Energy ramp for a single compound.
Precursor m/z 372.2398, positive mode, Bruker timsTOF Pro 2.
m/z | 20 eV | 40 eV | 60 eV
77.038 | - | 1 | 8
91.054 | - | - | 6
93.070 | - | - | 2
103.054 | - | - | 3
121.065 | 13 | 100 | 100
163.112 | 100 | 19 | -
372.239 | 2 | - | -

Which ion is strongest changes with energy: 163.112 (C11H15O+) at the low end, 121.065 (C8H9O+) at the high end.
adduct: [M+H]+
fragments: 163.112 C11H15O+, 121.065 C8H9O+
formula: C20H29N5O2
smiles: CCCOc1ccc(CNC(=O)N2CCCC(Cn3ccnn3)C2)c(C)c1
